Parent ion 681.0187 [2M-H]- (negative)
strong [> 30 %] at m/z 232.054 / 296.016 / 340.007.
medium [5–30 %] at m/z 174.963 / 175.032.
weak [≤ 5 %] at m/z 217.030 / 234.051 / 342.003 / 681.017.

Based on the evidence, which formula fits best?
C14H12ClNO5S
Key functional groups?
carboxylic acid; phenol; aniline nitrogen; sulfonamide; benzene ring; aryl chloride
Inferred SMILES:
c1cc(O)cc(N(C)S(=O)(=O)c2ccc(C(=O)O)c(Cl)c2)c1
Which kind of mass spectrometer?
Bruker timsTOF Pro 2
CE:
20/40/60 eV combined
CCS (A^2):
229.2
